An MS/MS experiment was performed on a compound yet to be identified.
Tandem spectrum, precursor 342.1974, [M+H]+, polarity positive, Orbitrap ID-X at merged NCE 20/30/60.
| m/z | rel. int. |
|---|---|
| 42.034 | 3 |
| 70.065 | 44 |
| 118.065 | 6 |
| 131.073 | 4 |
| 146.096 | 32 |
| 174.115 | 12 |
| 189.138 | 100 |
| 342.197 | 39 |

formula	C20H24FN3O
smiles	Cc1ccccc1N1CCN(CCC(=O)Nc2ccc(F)cc2)CC1
